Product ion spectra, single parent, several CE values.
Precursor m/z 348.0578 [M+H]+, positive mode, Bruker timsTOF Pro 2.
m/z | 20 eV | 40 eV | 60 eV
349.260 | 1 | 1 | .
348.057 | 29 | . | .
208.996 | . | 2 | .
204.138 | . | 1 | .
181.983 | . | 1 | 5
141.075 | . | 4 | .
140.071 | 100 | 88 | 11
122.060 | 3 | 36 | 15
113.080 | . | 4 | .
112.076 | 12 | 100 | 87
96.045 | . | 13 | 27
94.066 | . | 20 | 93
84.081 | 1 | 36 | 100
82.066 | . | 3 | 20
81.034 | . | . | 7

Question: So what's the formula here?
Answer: C16H14ClN3O2S
Question: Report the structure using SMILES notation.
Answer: CN1CCC(c2nc(-c3sc4ccccc4c3Cl)no2)CC1=O
